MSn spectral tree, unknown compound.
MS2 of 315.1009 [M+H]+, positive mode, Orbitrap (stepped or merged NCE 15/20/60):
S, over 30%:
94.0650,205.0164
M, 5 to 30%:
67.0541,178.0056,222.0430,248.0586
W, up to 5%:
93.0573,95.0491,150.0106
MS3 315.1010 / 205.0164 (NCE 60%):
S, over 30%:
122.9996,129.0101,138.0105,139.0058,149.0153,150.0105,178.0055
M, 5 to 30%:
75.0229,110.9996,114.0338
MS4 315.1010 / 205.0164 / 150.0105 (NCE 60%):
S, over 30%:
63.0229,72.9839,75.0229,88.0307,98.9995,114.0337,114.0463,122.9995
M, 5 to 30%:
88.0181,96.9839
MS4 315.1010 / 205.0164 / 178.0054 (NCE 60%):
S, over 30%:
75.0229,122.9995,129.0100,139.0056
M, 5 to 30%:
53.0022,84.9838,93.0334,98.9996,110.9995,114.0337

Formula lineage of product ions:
C16H16ClN4O+, minus C6H10N2 gives C10H6ClN2O+, minus C2HNO gives C8H5ClN+
C16H16ClN4O+, minus C6H10N2 gives C10H6ClN2O+, minus CHN gives C9H5ClNO+
1. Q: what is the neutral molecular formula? C16H15ClN4O
2. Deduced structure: CC(NC(=O)c1cn[nH]c1-c1cccc(Cl)c1)c1ccc[nH]1
